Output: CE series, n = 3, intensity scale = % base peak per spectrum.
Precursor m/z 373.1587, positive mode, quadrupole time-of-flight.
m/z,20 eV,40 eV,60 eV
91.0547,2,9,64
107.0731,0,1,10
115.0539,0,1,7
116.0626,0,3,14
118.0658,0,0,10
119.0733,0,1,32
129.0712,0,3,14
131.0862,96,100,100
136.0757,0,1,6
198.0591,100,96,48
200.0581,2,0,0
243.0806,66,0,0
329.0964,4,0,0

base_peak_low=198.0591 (C9H12NO2S+); base_peak_high=131.0862 (C10H11+)
Determine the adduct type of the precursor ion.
[M+H]+
Fragment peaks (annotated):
198.0591 C9H12NO2S+, 131.0862 C10H11+, 129.0712 C10H9+, 119.0733 C8H9N+, 116.0626 C9H8+, 91.0547 C7H7+
Give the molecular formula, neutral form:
C20H24N2O3S
Connectivity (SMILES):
Cc1ccc(S(C)(=O)=O)cc1NCC(=O)NC1CCCc2ccccc21
Give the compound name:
2-[(5-methanesulfonyl-2-methylphenyl)amino]-N-(1,2,3,4-tetrahydronaphthalen-1-yl)acetamide
